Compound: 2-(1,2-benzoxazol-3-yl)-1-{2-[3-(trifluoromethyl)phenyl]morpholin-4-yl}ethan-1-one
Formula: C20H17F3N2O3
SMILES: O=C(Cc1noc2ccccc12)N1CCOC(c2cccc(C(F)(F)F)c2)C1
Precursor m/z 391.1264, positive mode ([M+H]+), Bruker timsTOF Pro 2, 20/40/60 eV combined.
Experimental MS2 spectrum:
**>30%** 391.127 [C20H18F3N2O3+] / 232.095 [C11H13F3NO+] / 203.082 / 132.045
**5-30%** 214.085 [C11H11F3N+] / 373.117 [C20H16F3N2O2+] / 159.048 / 160.041 / 204.074 / 177.052 [C8H8F3O+] / 77.039 [C6H5+] / 104.050 [C7H6N+] / 165.052 / 212.075 / 172.046
**<5%** 185.055
Ion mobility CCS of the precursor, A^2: 189.8
